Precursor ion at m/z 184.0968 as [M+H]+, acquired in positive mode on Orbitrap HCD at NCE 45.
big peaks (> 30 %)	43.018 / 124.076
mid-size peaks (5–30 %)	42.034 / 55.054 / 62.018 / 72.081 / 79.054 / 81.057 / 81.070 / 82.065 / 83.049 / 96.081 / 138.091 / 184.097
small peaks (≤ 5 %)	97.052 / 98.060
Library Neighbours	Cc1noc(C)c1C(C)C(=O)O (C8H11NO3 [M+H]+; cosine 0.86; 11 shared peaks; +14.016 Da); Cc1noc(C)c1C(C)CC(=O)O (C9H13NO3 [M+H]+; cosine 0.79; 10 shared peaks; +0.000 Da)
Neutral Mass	183.0895
Formula	C9H13NO3
Smiles	Cc1noc(C)c1C(C)(C)C(=O)O
